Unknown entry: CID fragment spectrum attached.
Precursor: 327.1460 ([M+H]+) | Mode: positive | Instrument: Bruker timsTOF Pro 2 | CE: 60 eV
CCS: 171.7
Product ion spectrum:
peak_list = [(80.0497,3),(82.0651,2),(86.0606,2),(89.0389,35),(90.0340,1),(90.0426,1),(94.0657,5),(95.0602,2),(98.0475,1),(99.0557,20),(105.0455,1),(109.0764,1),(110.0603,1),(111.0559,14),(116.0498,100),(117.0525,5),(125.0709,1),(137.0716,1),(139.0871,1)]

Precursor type [M+H]+; M(neutral) = 327.1460 - 1.0073 = 326.1387 Da.
10 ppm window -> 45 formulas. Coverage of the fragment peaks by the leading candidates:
C10H18N10OS +0.5 ppm, 100%
C14H19FN4O4 -0.9 ppm, 100%
C17H18N4O3 +2.6 ppm, 100%
C12H19ClN8O +5.2 ppm, 100%
C11H19N8O2P +5.7 ppm, 100%
Fragment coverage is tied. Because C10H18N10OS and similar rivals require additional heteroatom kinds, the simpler C17H18N4O3 is chosen (+2.6 ppm; RDBE 11).
Main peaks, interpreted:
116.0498 C8H6N+, loss of C9H13N3O3
111.0559 C5H7N2O+, loss of C12H12N2O2
99.0557 C4H7N2O+, loss of C13H12N2O2
89.0389 C7H5+, loss of C10H14N4O3
Structural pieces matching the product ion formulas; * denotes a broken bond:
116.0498 *Cc1ccc(C#N)cc1
111.0559 *C(*)Oc1cnn(C)c1
99.0557 *Oc1cnn(C)c1
89.0389 *Cc1ccc(*)cc1
Identity: 2-(4-cyanophenyl)-N-[(3S,4S)-4-[(1-methyl-1H-pyrazol-4-yl)oxy]oxolan-3-yl]acetamide, C17H18N4O3, structure Cn1cc(OC2COCC2NC(=O)Cc2ccc(C#N)cc2)cn1.
Stereochemistry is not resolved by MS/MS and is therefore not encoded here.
